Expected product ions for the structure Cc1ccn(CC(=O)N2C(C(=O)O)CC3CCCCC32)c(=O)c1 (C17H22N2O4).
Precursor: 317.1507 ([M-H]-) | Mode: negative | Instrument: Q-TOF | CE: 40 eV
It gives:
92.0516 5 C6H6N-
108.0461 20 C6H6NO-
121.0522 3
122.0617 26 C7H8NO-
148.0409 4 C8H6NO2-
168.1033 100 C9H14NO2-
189.0671 5 C10H9N2O2-
255.1514 2 C16H19N2O-
CCS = 181.3
